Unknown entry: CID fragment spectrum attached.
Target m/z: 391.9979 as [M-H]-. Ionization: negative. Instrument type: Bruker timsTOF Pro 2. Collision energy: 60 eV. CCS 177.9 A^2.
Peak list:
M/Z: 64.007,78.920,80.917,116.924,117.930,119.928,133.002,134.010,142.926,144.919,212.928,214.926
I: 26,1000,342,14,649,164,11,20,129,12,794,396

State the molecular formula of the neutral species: C12H11BrF3N5O2
SMILES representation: Cc1noc(CC2(NC(=O)c3n[nH]c(C(F)(F)F)c3Br)CC2)n1
